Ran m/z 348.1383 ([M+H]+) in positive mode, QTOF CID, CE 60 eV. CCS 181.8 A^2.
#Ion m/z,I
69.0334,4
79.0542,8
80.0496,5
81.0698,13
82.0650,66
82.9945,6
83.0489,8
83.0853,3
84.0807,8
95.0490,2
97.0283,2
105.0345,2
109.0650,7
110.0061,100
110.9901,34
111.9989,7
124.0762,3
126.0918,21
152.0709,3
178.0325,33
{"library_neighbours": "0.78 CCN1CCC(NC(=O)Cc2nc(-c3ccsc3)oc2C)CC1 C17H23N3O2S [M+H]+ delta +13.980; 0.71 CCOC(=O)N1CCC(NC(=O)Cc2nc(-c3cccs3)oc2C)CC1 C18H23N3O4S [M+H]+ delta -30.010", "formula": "C17H21N3O3S", "fragments": "178.0325 C9H8NOS+, 126.0918 C7H12NO+, 109.0650 C7H9O+, 84.0807 C5H10N+, 83.0489 C5H7O+, 82.0650 C5H8N+, 81.0698 C6H9+, 79.0542 C6H7+", "groups": "amide, piperidine, thiophene", "smiles": "Cc1oc(-c2ccsc2)nc1CC(=O)N1CCC(CC(N)=O)CC1", "name": "2-(1-{2-[5-methyl-2-(thiophen-3-yl)-1,3-oxazol-4-yl]acetyl}piperidin-4-yl)acetamide"}
